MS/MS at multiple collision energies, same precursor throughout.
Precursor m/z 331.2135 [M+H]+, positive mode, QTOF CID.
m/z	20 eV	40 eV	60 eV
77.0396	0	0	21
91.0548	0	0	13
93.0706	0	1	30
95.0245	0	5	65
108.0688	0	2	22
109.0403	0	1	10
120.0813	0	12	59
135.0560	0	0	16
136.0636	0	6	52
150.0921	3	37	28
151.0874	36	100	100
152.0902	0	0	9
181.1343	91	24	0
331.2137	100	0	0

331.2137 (C18H27N4O2+) dominates at low energy and 151.0874 (C8H11N2O+) at high energy.
Dominant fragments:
181.1343 C10H17N2O+, 151.0874 C8H11N2O+, 150.0921 C9H12NO+, 136.0636 C7H8N2O+, 135.0560 C7H7N2O+, 120.0813 C8H10N+, 108.0688 C6H8N2+, 95.0245 C4H3N2O+
Top-ranked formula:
C18H26N4O2
Suggested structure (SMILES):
COc1c(C)cnc(CN(C)C(=O)c2c[nH]nc2C(C)(C)C)c1C
What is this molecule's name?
3-tert-butyl-N-[(4-methoxy-3,5-dimethylpyridin-2-yl)methyl]-N-methyl-1H-pyrazole-4-carboxamide
